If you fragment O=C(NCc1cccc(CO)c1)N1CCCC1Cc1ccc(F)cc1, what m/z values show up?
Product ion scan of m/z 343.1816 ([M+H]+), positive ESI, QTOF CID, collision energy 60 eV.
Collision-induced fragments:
77.039 39
91.055 32
105.071 25
109.046 100 C7H6F+
115.055 16
121.066 53
135.061 36 C9H8F+
Collision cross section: 256.2
